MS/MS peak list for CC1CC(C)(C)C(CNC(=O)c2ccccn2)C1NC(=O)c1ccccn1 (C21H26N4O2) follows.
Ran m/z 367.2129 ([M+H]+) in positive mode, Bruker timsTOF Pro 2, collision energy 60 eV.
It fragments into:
* 77.039 | 2
* 78.035 | 100 C5H4N+
* 79.055 | 10 C6H7+
* 81.071 | 36 C6H9+
* 93.071 | 2 C7H9+
* 95.086 | 9 C7H11+
* 96.045 | 3 C5H6NO+
* 105.045 | 8 C6H5N2+
* 106.030 | 53 C6H4NO+
* 123.056 | 5 C6H7N2O+
* 123.118 | 12 C9H15+
* 135.057 | 7 C7H7N2O+
